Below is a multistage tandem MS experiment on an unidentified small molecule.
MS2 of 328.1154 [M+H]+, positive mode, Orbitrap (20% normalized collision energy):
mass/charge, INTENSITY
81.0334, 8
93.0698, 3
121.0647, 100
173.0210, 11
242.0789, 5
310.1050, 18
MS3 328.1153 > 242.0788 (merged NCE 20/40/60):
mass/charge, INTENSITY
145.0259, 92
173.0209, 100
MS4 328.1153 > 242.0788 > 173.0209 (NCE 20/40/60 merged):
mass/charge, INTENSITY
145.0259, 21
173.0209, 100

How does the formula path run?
C16H17F3NO3+ -(C4H6O2)-> C12H11F3NO+ -(C4H7N)-> C8H4F3O+
Chemical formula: C16H16F3NO3. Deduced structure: C(c1ccco1)C(C)(O)CNC(=O)c1ccccc1C(F)(F)F.
